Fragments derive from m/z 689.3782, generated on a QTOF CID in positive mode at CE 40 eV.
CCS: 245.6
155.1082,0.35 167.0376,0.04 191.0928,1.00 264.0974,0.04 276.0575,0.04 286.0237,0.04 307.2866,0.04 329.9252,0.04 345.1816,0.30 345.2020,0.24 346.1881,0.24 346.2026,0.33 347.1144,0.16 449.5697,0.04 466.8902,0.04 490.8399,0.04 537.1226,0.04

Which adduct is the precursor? [2M+H]+. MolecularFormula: C18H24N4O3. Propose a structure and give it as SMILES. CC(C)C1OCCCC1C(=O)N(C)Cc1nc(-c2cccnc2)no1.
